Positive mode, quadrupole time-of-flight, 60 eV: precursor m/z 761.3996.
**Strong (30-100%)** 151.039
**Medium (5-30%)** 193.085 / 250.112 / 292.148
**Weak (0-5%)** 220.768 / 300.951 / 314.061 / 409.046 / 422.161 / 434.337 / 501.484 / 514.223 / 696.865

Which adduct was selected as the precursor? [2M+H]+
What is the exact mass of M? 380.1947
Ion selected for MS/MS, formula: C38H57N4O12+
Which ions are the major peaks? 193.085 C11H13O3+, 151.039 C8H7O3+
Which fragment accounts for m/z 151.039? C8H7O3+
Chemical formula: C19H28N2O6
Ring/double-bond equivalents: 7
Substructure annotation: carboxylic acid; amide; methoxy; tertiary amine; benzene ring; morpholine
Can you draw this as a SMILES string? COc1cc(C(=O)N2CCOC(CN(C)CC(=O)O)C2)ccc1OC(C)C
Proposed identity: 2-[({4-[3-methoxy-4-(propan-2-yloxy)benzoyl]morpholin-2-yl}methyl)(methyl)amino]acetic acid
